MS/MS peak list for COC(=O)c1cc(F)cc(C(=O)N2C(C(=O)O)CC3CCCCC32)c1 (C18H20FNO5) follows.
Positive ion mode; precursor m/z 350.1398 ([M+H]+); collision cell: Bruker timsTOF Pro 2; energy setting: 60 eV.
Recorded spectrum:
ions <- data.frame(mz_array = c(81.071, 93.014, 95.030, 110.015, 121.009, 124.114, 137.004, 138.012, 153.035, 181.030),
  intensity_array = c(5, 8, 12, 4, 20, 5, 23, 81, 100, 38),
  assignment = c("C6H9+", "C6H2F+", "C6H4F+", NA, "C7H2FO+", "C8H14N+", "C7H2FO2+", "C7H3FO2+", "C8H6FO2+", "C9H6FO3+"))
CCS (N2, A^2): 181.2
